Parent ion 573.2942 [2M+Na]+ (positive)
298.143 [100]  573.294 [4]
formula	C16H21NO3
precursor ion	C32H42N2NaO6+
instrument	Bruker timsTOF Pro 2
collision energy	20 eV
ccs	243.0
